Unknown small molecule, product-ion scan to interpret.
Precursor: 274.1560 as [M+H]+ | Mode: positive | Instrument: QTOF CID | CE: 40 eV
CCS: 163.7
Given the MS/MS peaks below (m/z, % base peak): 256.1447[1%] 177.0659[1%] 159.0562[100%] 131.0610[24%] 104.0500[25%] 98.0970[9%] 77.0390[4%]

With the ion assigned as [M+H]+, the free molecule has mass 274.1560 - 1.0073 = 273.1487.
Mass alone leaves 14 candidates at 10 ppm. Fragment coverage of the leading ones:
C13H24NO3P -2.4 ppm, 84%
C15H19N3O2 +3.6 ppm, 100%
C8H16FN9O +9.3 ppm, 85%
Looks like C15H19N3O2 is the answer: fragments fit, +3.6 ppm, RDBE 8.
Peak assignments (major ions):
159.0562 C9H7N2O+, loss of C6H13NO
131.0610 C8H7N2+, loss of C7H13NO2
104.0500 C7H6N+, loss of C8H14N2O2
98.0970 C6H12N+, loss of C9H8N2O2
77.0390 C6H5+, loss of C9H15N3O2; phenyl
Which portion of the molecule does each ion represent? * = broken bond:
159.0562 *C(=O)c1cc(C)cc2c[nH]nc12
131.0610 *c1cc(C)cc2c[nH]nc12
98.0970 *CC1(C)CCCN1*
This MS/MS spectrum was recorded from Cc1cc(C(=O)N2CCCC2(C)CO)c2n[nH]cc2c1, which has the formula C15H19N3O2.
